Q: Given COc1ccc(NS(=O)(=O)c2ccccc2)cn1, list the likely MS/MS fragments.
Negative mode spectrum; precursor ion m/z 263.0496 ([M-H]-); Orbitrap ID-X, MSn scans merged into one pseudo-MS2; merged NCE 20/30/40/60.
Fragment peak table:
63.9624:35[O2S-] 93.0346:5[C6H5O-] 141.0015:100[C6H5O2S-] 248.0259:43[C11H8N2O3S-] 263.0488:42[C12H11N2O3S-]
